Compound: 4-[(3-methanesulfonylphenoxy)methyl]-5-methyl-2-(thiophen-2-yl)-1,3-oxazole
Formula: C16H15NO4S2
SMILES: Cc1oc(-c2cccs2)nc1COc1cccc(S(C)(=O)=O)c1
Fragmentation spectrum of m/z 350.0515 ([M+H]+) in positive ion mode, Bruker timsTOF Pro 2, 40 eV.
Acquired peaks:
high (>30%): 110.006 178.033 [C9H8NOS+]
mid (5-30%): 180.030
low (<5%): 69.034 112.002
Collision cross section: 172.6
